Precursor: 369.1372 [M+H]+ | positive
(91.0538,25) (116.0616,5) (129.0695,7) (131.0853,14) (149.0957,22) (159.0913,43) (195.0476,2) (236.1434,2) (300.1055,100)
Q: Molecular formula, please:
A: C19H20N4O2S
Q: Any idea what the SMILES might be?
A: O=S(=O)(Nc1ccc(Cn2cncn2)cc1)c1ccc2c(c1)CCCC2
Q: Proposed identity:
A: N-{4-[(1H-1,2,4-TRIAZOL-1-YL)METHYL]PHENYL}-5,6,7,8-TETRAHYDRONAPHTHALENE-2-SULFONAMIDE
Q: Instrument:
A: Orbitrap ID-X
Q: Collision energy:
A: NCE 15/20/60 merged
